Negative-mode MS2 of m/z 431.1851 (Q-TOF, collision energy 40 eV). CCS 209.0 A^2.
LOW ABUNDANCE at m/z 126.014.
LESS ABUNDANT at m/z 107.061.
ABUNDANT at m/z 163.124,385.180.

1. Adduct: [M+HCOO]-
2. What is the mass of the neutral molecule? 386.1873
3. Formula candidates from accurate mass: C21H27ClN4O (-1.1 ppm), C18H30N2O5S (-1.7 ppm), C14H32ClN4O4P (+5.0 ppm), C10H27ClN10O4 (-9.4 ppm); 84 CHNOPSFCl formulas within 10 ppm
4. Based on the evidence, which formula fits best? C21H27ClN4O
5. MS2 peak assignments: 385.180 C21H26ClN4O-; 163.124 C10H15N2-; 107.061 C6H7N2-
6. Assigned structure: c1nn(CC(C)C)c(C2CC2)c1C(=O)NC1CCN(c2ccc(Cl)cc2)C1
7. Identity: N-[1-(4-chlorophenyl)pyrrolidin-3-yl]-5-cyclopropyl-1-(2-methylpropyl)-1H-pyrazole-4-carboxamide
